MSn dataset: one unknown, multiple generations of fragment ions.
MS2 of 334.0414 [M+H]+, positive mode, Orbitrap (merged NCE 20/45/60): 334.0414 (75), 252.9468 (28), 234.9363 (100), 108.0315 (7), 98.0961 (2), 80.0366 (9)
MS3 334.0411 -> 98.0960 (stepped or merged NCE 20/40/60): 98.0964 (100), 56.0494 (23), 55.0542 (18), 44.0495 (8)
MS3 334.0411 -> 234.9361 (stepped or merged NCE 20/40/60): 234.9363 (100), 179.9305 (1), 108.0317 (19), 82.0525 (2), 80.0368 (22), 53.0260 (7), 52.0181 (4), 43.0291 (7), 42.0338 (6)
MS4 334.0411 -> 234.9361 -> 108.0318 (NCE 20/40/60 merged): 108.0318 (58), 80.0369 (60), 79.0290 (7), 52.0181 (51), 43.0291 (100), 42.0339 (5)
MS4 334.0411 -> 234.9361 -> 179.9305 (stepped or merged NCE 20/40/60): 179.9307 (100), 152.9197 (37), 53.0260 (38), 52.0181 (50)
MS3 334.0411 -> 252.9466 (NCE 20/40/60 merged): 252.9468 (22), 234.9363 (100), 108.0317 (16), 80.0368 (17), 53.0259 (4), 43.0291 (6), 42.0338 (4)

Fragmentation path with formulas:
C11H17IN3O+ -(C5H5IN2O)-> C6H12N+
C11H17IN3O+ -(C6H13N)-> C5H4IN2O+ -(I)-> C5H4N2O+
C11H17IN3O+ -(C6H13N)-> C5H4IN2O+ -(C2HNO)-> C3H3IN+
{"formula": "C11H16IN3O", "smiles": "Cn1cc(I)c(C(=O)N2CCCCCC2)n1"}
